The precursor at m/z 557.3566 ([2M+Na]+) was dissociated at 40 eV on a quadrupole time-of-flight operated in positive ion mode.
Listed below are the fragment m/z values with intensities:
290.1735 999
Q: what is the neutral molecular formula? C15H25NO3. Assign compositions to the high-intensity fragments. 290.1735 C15H25NNaO3+.
